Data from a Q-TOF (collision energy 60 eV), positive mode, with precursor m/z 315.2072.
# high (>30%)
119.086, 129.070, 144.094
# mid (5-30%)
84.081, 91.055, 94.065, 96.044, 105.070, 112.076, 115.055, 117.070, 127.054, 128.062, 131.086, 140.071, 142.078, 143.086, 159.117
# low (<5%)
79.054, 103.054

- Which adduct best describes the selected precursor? [M+H]+
- Which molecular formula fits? C19H26N2O2
- Structure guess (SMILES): Cc1ccc(C2CCCN2C(=O)C2CCN(C)C(=O)C2)cc1C
- What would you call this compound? 4-[2-(3,4-dimethylphenyl)pyrrolidine-1-carbonyl]-1-methylpiperidin-2-one
